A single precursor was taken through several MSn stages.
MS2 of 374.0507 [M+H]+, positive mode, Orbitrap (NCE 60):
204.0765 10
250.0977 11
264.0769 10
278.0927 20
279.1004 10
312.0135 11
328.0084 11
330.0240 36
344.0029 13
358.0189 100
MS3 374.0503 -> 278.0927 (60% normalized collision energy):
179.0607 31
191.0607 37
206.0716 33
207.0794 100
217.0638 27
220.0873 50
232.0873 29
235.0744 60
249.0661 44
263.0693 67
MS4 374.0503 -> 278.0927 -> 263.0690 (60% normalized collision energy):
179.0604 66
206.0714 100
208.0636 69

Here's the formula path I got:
C17H17BrN3O2+ -(CH5Br)-> C16H12N3O2+ -(CH3)-> C15H9N3O2+
Based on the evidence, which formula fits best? C17H16BrN3O2. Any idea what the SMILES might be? COc1cc2ncnc(N(C)c3cccc(Br)c3)c2cc1OC. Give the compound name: EBE-A22.
